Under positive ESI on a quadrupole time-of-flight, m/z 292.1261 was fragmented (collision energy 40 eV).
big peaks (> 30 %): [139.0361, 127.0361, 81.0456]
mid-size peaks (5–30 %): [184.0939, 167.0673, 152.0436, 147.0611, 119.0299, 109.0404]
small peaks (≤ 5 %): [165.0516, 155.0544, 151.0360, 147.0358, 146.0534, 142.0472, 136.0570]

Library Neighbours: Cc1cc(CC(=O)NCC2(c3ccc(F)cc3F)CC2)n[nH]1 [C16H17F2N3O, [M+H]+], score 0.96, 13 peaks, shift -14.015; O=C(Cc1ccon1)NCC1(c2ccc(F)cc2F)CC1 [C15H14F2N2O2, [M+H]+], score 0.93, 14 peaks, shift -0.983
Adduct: [M+H]+
Candidate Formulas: C7H17ClF3N7 (+0.7 ppm), C15H15F2N3O (+1.7 ppm), C18H14FN3 (+5.7 ppm), C15H18FN3S (-5.9 ppm), C10H15F6N3 (+6.2 ppm); 25 CHNOPSFCl formulas within 10 ppm
Formula: C15H15F2N3O
Smiles: O=C(Cc1ccn[nH]1)NCC1(c2ccc(F)cc2F)CC1
Name: N-{[1-(2,4-difluorophenyl)cyclopropyl]methyl}-2-(1H-pyrazol-5-yl)acetamide
